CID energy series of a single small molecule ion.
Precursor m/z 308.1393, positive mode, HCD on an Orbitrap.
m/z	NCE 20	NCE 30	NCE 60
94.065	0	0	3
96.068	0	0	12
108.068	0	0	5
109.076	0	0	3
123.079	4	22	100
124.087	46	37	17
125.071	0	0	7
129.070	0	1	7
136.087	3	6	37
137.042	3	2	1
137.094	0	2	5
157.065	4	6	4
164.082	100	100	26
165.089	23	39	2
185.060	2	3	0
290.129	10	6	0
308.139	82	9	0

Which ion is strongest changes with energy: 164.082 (C8H10N3O+) at the low end, 123.079 (C6H9N3+) at the high end.
1. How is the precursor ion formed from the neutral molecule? [M+H]+
2. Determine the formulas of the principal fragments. 290.129 C18H16N3O+; 165.089 C8H11N3O+; 164.082 C8H10N3O+; 136.087 C7H10N3+; 124.087 C6H10N3+; 123.079 C6H9N3+
3. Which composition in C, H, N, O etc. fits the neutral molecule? C18H17N3O2
4. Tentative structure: Cc1cc(C)nc(NC(=O)COc2ccc3ccccc3c2)n1
5. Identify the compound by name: N-(4,6-dimethyl-2-pyrimidinyl)-2-(2-naphthyloxy)acetamide
